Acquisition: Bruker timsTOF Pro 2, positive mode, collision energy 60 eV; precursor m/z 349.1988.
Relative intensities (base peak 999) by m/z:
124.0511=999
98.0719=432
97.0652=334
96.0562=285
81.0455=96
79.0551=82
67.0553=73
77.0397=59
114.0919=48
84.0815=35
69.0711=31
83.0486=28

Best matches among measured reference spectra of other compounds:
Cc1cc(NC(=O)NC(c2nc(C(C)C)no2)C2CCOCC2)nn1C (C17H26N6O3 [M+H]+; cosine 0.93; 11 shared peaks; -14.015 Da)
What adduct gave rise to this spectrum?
[M+H]+
Which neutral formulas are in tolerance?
C16H24N6O3 (+1.5 ppm), C15H28F4O4 (-2.4 ppm), C10H25N10O2P (+4.5 ppm), C17H33O3PS (+7.8 ppm); 36 CHNOPSFCl formulas within 10 ppm
Provide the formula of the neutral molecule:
C16H24N6O3
Fragment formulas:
124.0511 C5H6N3O+, 98.0719 C4H8N3+, 97.0652 C6H9O+, 96.0562 C4H6N3+, 81.0455 C4H5N2+
Going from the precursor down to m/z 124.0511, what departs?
C11H19N3O2
Putative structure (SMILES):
CC(C)c1noc(C(NC(=O)Nc2ccn(C)n2)C2CCOCC2)n1
Which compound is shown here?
3-(1-methyl-1H-pyrazol-3-yl)-1-[(oxan-4-yl)[3-(propan-2-yl)-1,2,4-oxadiazol-5-yl]methyl]urea
